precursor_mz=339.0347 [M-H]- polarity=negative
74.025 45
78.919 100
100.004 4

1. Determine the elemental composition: C14H17BrN2O3
2. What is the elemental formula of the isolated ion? C14H16BrN2O3-
3. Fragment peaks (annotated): 100.004 C3H2NO3-; 78.919 Br-; 74.025 C2H4NO2-
4. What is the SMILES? O=C(O)CNC(=O)C(c1cccc(Br)c1)N1CCCC1
5. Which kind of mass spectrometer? Bruker timsTOF Pro 2
6. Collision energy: 40 eV
7. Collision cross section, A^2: 180.1
